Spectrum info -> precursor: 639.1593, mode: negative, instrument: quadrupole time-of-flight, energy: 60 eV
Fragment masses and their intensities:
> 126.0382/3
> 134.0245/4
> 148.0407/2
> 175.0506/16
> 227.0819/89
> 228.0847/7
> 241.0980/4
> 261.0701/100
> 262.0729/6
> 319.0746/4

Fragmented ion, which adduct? [2M-H]-. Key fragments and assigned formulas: 261.0701 C13H13N2O2S-, 134.0245 C7H4NO2-, 126.0382 C6H8NS-. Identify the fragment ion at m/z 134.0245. C7H4NO2-. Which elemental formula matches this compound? C15H16N2O4S. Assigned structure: CC(C)c1nc(C(=O)Nc2cccc(OCC(=O)O)c2)cs1.
